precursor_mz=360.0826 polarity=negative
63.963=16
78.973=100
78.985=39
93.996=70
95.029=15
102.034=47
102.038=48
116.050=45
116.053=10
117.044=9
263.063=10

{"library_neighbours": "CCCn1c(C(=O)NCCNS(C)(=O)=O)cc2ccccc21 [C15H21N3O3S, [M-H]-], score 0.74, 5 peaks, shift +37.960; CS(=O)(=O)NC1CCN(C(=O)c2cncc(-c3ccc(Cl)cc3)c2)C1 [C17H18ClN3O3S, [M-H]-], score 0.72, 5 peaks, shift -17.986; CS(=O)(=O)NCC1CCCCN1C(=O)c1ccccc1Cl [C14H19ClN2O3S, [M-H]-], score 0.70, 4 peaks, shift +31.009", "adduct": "[M-H]-", "candidate_formulas": "C17H16FN3O3S (+0.7 ppm), C15H18F2NO5P (+2.2 ppm), C20H12FN3O3 (+10.0 ppm); 109 CHNOPSFCl formulas within 10 ppm", "formula": "C17H16FN3O3S", "precursor_ion": "C17H15FN3O3S-", "fragments": "116.050 C8H6N-, 102.034 C7H4N-, 93.996 CH4NO2S-", "smiles": "c1cc(C#N)ccc1N(CC(=O)NCc1ccc(F)cc1)S(C)(=O)=O", "instrument": "Bruker timsTOF Pro 2", "collision_energy": "60 eV", "ccs": "186.8"}
